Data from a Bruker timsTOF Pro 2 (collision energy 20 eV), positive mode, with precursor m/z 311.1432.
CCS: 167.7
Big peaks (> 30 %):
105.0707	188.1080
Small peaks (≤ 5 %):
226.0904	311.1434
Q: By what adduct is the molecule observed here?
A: [M+H]+
Q: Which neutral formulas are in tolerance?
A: C15H20ClFN4 (-0.4 ppm), C15H22N2O3S (+2.6 ppm), C14H27ClO3S (-3.3 ppm), C14H24ClFO4 (+3.9 ppm), C18H18F4 (+4.7 ppm); 36 CHNOPSFCl formulas within 10 ppm
Q: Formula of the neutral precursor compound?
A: C15H22N2O3S
Q: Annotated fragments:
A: 188.1080 C12H14NO+; 105.0707 C8H9+
Q: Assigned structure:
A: CCCS(=O)(=O)NCc1ccccc1CN1CCCC1=O
